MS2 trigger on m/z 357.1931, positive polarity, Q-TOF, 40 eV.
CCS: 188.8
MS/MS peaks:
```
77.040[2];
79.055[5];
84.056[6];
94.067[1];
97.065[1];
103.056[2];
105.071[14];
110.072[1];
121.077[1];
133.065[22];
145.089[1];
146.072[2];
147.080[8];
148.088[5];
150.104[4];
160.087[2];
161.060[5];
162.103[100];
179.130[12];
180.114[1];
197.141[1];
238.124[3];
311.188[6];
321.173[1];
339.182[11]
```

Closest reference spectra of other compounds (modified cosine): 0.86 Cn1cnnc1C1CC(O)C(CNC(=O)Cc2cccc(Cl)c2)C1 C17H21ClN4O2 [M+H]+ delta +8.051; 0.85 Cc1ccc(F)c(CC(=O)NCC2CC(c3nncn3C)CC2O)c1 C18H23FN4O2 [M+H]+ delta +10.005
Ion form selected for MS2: [M+H]+
What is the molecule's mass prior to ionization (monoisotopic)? 356.1848
Possible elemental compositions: C17H29N2O4P (-1.9 ppm), C19H24N4O3 (+2.8 ppm), C17H26F2N4S (+3.4 ppm), C11H28N6O5S (+4.6 ppm), C14H30F2N4S2 (-6.1 ppm); 49 CHNOPSFCl formulas within 10 ppm
Formula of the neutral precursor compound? C19H24N4O3
Molecular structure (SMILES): C1CC1(Oc1ccccc1)C(=O)NCC1CC(c2nncn2C)CC1O
